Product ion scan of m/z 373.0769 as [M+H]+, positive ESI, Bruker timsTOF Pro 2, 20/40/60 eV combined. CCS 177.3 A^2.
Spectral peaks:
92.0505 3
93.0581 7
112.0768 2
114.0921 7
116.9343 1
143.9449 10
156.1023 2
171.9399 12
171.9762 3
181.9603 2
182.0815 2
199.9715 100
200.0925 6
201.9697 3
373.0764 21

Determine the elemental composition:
C15H21BrN2O4
Give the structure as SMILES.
CCn1cc(Br)cc1C(=O)N(CCC(=O)O)CC1CCCO1
